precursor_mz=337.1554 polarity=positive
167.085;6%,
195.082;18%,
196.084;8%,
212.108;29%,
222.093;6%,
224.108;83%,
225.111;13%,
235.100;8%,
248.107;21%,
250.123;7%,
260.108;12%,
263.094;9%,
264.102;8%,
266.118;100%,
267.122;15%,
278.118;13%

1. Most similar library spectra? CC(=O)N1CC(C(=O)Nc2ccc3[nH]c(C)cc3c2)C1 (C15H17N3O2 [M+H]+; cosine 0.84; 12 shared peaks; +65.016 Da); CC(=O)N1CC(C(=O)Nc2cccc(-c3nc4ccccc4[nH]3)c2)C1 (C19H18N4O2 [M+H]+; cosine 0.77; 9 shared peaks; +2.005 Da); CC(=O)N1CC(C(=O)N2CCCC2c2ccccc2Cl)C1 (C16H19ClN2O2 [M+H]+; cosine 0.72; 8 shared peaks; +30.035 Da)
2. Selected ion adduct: [M+H]+
3. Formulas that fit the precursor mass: C20H20N2O3 (+2.2 ppm), C18H25O4P (-2.7 ppm), C17H24N2O3S (-7.9 ppm); 53 CHNOPSFCl formulas within 10 ppm
4. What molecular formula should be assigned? C20H20N2O3
5. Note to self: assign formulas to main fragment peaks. 266.118 C17H16NO2+, 248.107 C17H14NO+, 224.108 C15H14NO+, 212.108 C14H14NO+, 195.082 C14H11O+
6. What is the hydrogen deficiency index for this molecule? 12
7. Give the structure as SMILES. CC(=O)N1CC(C(=O)Nc2cccc(-c3ccc4c(c3)CCO4)c2)C1
8. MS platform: Bruker timsTOF Pro 2
9. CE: 40 eV
10. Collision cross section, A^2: 196.3
